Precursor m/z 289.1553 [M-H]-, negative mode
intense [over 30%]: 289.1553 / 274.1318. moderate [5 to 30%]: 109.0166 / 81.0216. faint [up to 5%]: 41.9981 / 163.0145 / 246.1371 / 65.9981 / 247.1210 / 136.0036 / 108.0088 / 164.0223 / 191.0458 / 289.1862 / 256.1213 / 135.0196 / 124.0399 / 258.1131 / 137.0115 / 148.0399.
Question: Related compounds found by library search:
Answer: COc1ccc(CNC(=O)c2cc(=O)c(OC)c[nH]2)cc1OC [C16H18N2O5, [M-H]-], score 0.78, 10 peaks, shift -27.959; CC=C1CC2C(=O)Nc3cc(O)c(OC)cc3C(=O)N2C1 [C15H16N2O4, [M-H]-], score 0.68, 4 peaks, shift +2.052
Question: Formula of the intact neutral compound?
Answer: C16H22N2O3
Question: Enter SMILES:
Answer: COc1c[nH]c(C(=O)NC2CC2C2CCCCC2)cc1=O
Question: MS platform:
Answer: Orbitrap ID-X
Question: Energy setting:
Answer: stepped or merged NCE 20/45/60
